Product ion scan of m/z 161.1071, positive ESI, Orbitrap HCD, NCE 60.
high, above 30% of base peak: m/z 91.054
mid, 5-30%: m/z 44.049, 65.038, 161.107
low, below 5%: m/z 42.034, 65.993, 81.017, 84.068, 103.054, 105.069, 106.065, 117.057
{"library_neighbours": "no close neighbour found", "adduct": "[M+H]+", "formula": "C10H12N2", "rdbe": "6", "smiles": "c1ccc(CC2=NCCN2)cc1"}
